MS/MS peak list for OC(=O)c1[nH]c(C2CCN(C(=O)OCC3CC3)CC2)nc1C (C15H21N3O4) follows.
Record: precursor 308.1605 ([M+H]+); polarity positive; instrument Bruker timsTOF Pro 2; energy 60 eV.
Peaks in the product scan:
77.039 = 29
79.055 = 34
92.050 = 71
94.066 = 36
119.061 = 51
132.069 = 80
135.056 = 41
135.092 = 38
136.088 = 32
146.084 = 28
147.056 = 84
147.092 = 92
164.082 = 59
175.087 = 100
190.098 = 52
218.094 = 30
CCS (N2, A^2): 173.2
